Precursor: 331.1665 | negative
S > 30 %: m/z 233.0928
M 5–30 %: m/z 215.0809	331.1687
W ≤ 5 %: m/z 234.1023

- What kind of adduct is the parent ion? [M-H]-
- Formulas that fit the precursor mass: C18H24N2O4 (+0.5 ppm), C11H24N8O2S (-1.6 ppm), C17H29ClO4 (-5.0 ppm), C16H21FN6O (-7.0 ppm), C18H24F4O (-7.7 ppm); 35 CHNOPSFCl formulas within 10 ppm
- So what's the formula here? C18H24N2O4
- Looking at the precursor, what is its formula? C18H23N2O4-
- Functional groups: amide; lactam; alcohol; benzene ring
- Proposed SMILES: CC(NC(=O)CC1(O)CCCCC1)c1ccc2c(c1)NC(=O)CO2
- Instrument: Bruker timsTOF Pro 2
- Which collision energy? 20 eV
- CCS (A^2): 191.6
